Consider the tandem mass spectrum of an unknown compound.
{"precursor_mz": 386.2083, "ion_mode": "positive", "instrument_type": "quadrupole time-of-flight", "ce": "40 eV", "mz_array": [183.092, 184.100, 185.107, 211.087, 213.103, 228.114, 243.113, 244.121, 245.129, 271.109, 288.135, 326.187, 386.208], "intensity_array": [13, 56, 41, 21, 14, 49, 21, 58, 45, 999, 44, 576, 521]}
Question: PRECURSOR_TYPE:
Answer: [M+H]+
Question: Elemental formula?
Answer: C21H27N3O4
Question: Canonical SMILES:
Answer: Cc1nn(-c2ccc(C(=O)NC(C)C3CCCO3)cc2)c(C)c1CCC(=O)O
